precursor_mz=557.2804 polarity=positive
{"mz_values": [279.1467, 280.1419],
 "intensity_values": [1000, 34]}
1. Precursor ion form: [2M+H]+
2. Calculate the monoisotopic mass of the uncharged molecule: 278.1379
3. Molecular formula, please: C13H18N4O3
4. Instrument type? Bruker timsTOF Pro 2
5. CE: 20 eV
